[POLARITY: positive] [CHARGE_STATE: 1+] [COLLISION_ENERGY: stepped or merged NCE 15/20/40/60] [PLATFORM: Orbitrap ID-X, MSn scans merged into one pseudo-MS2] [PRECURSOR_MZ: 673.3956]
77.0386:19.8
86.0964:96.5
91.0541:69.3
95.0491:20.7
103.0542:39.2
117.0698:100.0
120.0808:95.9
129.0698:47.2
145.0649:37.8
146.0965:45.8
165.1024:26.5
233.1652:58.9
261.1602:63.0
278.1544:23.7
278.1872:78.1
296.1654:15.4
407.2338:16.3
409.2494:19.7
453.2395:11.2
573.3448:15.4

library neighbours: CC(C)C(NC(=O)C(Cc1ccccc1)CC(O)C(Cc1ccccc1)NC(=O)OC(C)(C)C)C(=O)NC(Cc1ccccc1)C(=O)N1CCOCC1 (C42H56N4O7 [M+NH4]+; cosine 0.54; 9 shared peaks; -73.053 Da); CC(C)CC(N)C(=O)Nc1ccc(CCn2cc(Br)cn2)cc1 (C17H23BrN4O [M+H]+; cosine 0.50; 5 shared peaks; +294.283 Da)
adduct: [M+H]+
neutral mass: 672.3887
formula: C39H52N4O6
diagnostic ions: 120.0808 = phenylalanine immonium; 91.0541 = benzyl/tropylium; 86.0964 = leucine/isoleucine immonium
groups: amide, alcohol, carbamate, benzene ring
smiles: CC(C)CC(NC(=O)C(Cc1ccccc1)CC(O)C(Cc1ccccc1)NC(=O)OC(C)(C)C)C(=O)NC(Cc1ccccc1)C(N)=O
